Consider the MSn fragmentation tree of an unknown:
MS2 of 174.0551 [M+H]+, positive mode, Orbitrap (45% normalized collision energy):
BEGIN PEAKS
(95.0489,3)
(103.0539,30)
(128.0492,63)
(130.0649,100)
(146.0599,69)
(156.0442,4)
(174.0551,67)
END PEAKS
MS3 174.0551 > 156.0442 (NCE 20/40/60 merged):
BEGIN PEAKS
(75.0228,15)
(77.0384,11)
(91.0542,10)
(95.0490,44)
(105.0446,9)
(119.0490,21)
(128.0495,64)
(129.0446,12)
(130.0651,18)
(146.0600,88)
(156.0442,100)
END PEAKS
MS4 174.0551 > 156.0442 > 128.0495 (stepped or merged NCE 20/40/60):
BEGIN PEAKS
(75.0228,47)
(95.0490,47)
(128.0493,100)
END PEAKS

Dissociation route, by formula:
C10H8NO2+ -(H2O)-> C10H6NO+ -(CO)-> C9H6N+
Give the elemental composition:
C10H7NO2
Connectivity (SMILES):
O=C(O)c1cncc2ccccc12
Title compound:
Isoquinoline-4-carboxylic acid
